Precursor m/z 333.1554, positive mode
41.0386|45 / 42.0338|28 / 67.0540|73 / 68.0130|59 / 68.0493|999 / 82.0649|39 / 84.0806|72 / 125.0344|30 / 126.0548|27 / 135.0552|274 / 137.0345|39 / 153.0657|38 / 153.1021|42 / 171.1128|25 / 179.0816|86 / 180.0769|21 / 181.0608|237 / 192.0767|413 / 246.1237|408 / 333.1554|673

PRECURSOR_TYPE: [M+H]+. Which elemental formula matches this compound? C16H20N4O4. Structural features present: amide, carbamate, piperidine, pyrimidine. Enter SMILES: O=C(c1cc(=O)[nH]c(C2CC2)n1)N1CCC(N2CCOC2=O)CC1. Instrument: Orbitrap ID-X, MSn scans merged into one pseudo-MS2. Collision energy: stepped or merged NCE 20/40/45/60.
